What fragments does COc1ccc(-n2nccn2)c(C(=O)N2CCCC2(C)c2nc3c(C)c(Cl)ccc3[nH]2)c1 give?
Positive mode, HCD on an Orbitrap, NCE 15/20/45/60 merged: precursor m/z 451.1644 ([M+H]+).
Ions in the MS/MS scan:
major (over 30%): m/z 202.0612 [C10H8N3O2+]
moderate (5 to 30%): m/z 120.0443 [C7H6NO+]	147.0552	218.0609	233.0844 [C13H14ClN2+]	451.1641 [C23H24ClN6O2+]
